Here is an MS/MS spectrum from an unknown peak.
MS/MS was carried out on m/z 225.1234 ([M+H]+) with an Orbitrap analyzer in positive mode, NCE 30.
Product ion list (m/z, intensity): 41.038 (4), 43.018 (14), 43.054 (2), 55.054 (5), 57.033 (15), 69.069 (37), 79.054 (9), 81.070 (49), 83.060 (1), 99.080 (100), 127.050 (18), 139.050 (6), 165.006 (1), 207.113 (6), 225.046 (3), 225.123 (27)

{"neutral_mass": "224.1161", "precursor_ion": "C11H17N2O3+", "formula": "C11H16N2O3", "smiles": "C1COCCC1Cn1ncc(C(=O)O)c1C"}
